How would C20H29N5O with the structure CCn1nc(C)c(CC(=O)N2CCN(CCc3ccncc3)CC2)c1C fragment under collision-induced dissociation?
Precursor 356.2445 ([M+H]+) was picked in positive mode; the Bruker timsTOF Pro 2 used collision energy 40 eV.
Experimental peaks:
│ mz │ I │ assignment │
│ 137.108 │ 1.00 │ C8H13N2+ │
│ 99.092 │ 0.30 │ C5H11N2+ │
│ 263.187 │ 0.25 │ C14H23N4O+ │
│ 165.103 │ 0.10 │ C9H13N2O+ │
│ 109.076 │ 0.06 │ C6H9N2+ │
│ 208.145 │ 0.04 │ C11H18N3O+ │
